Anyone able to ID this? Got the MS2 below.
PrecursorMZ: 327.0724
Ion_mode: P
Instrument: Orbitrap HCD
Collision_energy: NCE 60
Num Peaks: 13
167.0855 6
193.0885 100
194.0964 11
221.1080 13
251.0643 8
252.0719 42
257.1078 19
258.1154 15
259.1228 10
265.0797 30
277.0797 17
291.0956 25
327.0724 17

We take [M+H]+, so the intact neutral weighs 327.0724 - 1.0073 = 326.0651 Da.
My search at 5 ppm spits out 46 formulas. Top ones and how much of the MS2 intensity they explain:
C14H16FN2O2PS -0.9 ppm, 76%
C15H16ClFN2OS -1.4 ppm, 75%
C18H15ClN2S +2.1 ppm, 100%
C8H13ClF2N8S +3.3 ppm, 100%
C10H19ClN4O2S2 +4.1 ppm, 100%
Result: C18H15ClN2S (+2.1 ppm, RDBE 12). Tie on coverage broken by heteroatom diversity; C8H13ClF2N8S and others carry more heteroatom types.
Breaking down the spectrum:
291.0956 C18H15N2S+, loss of hydrogen chloride (ClH)
277.0797 C17H13N2S+, loss of CH3Cl
265.0797 C16H13N2S+, loss of C2H3Cl
259.1228 C18H15N2+, loss of ClHS
258.1154 C18H14N2+, loss of ClH2S
257.1078 C18H13N2+, loss of ClH3S
252.0719 C15H12N2S+, loss of C3H4Cl
251.0643 C15H11N2S+, loss of C3H5Cl
221.1080 C15H13N2+, loss of C3H3ClS
Assigned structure c1ccc(-c2nc3n(c2-c2ccccc2)CC(Cl)CS3)cc1; molecular formula C18H15ClN2S.
